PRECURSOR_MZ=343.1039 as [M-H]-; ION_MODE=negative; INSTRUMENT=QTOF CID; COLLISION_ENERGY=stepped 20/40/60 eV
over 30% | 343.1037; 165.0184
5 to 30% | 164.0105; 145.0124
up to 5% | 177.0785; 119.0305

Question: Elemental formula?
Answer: C17H17FN4OS
Question: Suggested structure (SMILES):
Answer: Cc1c(C(=O)NC2CCc3nnc(C)n3C2)sc2cccc(F)c12
